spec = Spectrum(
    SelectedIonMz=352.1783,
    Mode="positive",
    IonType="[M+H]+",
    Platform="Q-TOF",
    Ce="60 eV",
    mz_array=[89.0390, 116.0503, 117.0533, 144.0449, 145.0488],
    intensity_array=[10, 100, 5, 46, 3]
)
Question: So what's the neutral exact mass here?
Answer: 351.1695
Question: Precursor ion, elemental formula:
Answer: C19H22N5O2+
Question: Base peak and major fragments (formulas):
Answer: 144.0449 C9H6NO+; 116.0503 C8H6N+
Question: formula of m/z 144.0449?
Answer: C9H6NO+
Question: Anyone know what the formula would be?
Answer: C19H21N5O2
Question: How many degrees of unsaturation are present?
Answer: 12
Question: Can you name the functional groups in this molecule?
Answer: amide; methoxy; benzene ring; indole; pyrrolidine
Question: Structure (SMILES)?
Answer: C1CC1c1n[nH]c(C2CC(OC)CN2C(=O)c2ccc3cc[nH]c3c2)n1
